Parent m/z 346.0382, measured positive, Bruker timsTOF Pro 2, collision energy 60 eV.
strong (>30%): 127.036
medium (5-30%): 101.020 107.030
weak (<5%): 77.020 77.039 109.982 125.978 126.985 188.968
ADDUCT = [M+H]+
CANDIDATE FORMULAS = C14H13F2NO3S2 (+1.3 ppm), C11H9ClF5N3O2 (+1.7 ppm), C16H12Cl2F3N (+3.0 ppm), C12H12F5NOS2 (+8.3 ppm), C10H11ClF3N3O5 (-8.7 ppm); 108 CHNOPSFCl formulas within 10 ppm
FORMULA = C14H13F2NO3S2
SMILES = CN(Cc1ccc(F)c(F)c1)C(=O)c1sccc1S(C)(=O)=O
